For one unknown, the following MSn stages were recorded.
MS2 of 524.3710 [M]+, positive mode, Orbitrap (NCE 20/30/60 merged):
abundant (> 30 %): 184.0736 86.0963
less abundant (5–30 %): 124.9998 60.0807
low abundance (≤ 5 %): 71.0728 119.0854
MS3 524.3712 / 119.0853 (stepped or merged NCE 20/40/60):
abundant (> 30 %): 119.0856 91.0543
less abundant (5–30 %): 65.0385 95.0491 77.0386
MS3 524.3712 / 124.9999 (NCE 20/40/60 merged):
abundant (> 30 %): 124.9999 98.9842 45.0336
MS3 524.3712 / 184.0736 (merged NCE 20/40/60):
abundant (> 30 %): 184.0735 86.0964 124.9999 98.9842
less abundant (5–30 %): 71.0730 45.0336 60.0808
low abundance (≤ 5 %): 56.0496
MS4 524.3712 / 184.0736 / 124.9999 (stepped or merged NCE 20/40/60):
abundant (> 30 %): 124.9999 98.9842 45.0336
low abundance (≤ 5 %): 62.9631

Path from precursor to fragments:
C26H55NO7P+, minus C24H49NO3 gives C2H6O4P+
C26H55NO7P+, minus C21H40O3 gives C5H15NO4P+, minus C3H9N gives C2H6O4P+
- Provide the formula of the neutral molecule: C26H55NO7P+
- What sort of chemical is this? Glycerophospholipids / Glycerophosphocholines
- Structure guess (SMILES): C(CCCCCCCCCC)CCCCCOCC(COP(=O)(O)OCC[N+](C)(C)C)OC(C)=O
- Library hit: Platelet activating factor
